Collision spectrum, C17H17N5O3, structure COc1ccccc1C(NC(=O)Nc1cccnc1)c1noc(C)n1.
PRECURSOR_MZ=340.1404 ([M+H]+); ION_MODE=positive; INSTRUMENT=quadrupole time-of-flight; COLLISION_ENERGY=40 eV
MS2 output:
77.0392 3
78.0343 2
79.0547 3
95.0612 15
107.0499 62
121.0406 100
136.0766 9
161.0707 2
203.0820 3
CCS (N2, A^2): 184.3
